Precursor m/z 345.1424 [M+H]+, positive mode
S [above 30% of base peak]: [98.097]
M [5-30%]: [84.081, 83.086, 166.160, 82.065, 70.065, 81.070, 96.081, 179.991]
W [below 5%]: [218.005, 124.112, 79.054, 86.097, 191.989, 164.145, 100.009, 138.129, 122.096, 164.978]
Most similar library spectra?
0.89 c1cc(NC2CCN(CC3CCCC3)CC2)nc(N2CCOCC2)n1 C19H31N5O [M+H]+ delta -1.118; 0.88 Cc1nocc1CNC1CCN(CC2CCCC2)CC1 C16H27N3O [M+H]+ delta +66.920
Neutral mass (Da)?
344.1341
Formula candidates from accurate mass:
C14H30ClO3PS (+2.7 ppm), C14H24N4O2S2 (+3.1 ppm), C16H22ClF5 (+6.1 ppm), C14H18F6N2O (+8.1 ppm); 70 CHNOPSFCl formulas within 10 ppm
Formula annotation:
C14H24N4O2S2
Which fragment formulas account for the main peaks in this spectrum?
98.097 C6H12N+, 84.081 C5H10N+, 83.086 C6H11+
Which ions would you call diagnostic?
84.081 = tetrahydropyridinium (piperidine type)
Translate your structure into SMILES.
NS(=O)(=O)c1cnc(NC2CCN(CC3CCCC3)CC2)s1
Compound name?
2-{[1-(cyclopentylmethyl)piperidin-4-yl]amino}-1,3-thiazole-5-sulfonamide
Instrument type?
Bruker timsTOF Pro 2
Collision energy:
60 eV
Collision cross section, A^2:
183.1
